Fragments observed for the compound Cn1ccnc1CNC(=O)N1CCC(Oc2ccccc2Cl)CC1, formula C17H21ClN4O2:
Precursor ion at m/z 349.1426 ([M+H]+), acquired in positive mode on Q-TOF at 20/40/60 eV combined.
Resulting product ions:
84.081	6
95.061	94
138.067	100
212.085	27
349.143	3
CCS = 180.4
